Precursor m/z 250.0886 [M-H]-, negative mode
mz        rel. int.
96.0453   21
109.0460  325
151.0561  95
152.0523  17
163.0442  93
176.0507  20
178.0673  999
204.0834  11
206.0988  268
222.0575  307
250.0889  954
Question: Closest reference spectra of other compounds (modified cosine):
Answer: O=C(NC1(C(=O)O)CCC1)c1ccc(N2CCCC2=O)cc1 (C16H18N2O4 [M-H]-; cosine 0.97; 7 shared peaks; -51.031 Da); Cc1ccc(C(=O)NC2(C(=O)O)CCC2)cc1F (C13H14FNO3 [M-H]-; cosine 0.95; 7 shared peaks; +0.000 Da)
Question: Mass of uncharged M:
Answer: 251.0958
Question: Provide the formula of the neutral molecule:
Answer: C13H14FNO3
Question: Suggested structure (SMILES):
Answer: Cc1cc(C(=O)NC2(C(=O)O)CCC2)ccc1F
Question: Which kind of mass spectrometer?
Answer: Bruker timsTOF Pro 2
Question: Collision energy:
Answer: stepped 20/40/60 eV
